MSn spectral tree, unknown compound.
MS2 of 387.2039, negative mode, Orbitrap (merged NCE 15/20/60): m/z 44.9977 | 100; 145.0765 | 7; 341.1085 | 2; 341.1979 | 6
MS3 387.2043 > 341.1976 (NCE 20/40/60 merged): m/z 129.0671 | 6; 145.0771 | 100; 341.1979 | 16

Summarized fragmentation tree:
C20H27N4O4- -(CH2O2)-> C19H25N4O2-
1. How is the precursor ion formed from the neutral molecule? [M+HCOO]-
2. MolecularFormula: C19H26N4O2
3. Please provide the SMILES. CCc1nc2ccccc2n1C1CCN(C(=O)C(C)NC(C)=O)CC1
